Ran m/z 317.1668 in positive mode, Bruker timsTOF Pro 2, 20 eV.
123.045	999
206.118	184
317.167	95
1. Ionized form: [M+H]+
2. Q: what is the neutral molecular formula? C18H21FN2O2
3. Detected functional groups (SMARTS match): amide, aniline nitrogen, benzene ring, piperidine, furan, aryl fluoride
4. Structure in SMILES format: C(=O)(c1cc(C)oc1C)N1CCC(Nc2ccccc2F)CC1
